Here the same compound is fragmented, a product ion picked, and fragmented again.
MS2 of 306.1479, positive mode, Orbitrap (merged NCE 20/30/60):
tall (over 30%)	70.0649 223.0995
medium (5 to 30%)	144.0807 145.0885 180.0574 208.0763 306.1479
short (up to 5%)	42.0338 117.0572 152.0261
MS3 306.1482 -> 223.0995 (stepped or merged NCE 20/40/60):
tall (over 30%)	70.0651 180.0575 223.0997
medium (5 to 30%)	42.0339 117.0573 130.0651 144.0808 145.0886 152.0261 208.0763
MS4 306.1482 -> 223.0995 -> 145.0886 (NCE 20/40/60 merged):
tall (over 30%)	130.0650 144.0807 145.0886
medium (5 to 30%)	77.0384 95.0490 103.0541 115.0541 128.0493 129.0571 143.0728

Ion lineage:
C15H21ClN5+ -(C3H5N3)-> C12H16ClN2+ -(C2H5ClN)-> C10H11N+
Q: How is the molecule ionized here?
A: [M+H]+
Q: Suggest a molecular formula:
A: C15H20ClN5
Q: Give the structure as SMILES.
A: Cc1ccc(Cl)cc1N1CCN(Cc2nncn2C)CC1
